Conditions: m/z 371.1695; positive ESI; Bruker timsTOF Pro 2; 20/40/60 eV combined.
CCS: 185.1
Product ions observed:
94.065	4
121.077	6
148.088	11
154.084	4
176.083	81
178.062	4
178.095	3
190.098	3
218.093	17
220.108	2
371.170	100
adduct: [M+H]+
precursor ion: C17H22F3N4O2+
fragments: 218.093 C11H12N3O2+; 154.084 C6H11F3N+; 94.065 C6H8N+
formula: C17H21F3N4O2
rdbe: 8
smiles: Cc1nc2cc(O)nn2c(C)c1CCC(=O)N1CCC(C(F)(F)F)CC1
